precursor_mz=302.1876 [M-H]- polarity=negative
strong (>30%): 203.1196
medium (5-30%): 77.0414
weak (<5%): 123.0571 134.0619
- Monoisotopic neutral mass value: 303.1947
- What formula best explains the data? C17H25N3O2
- Fragment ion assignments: 203.1196 C12H15N2O-; 77.0414 C6H5-
- Give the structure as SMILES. CC(C)(CC(N)=O)NCC(=O)NC(c1ccccc1)C1CC1
- MS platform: Bruker timsTOF Pro 2
- Collision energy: 40 eV
- Collision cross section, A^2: 177.3
